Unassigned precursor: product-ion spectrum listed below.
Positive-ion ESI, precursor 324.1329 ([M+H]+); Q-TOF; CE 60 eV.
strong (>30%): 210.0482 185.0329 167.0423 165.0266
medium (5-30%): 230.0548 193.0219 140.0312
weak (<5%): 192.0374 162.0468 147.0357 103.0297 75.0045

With [M+H]+ as the ion type, we get M = 324.1329 - 1.0073 = 323.1256.
Taking C16H16F3N3O from the 42 candidates at 10 ppm (+3.3 ppm error, RDBE 9).
Peak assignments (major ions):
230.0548 C9H7F3N3O+, loss of C7H10
210.0482 C9H6F2N3O+, loss of C7H11F
193.0219 C9H3F2N2O+, loss of C7H14FN
185.0329 C8H4F3N2+, loss of C8H13NO
Substructure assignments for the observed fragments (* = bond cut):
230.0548 *NC(=O)c1ccc2nc(C(F)(F)F)cn2c1
185.0329 *c1ccc2nc(C(F)(F)F)cn2c1
Formula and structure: C16H16F3N3O; CC1(NC(=O)c2ccc3nc(C(F)(F)F)cn3c2)CC=CCC1
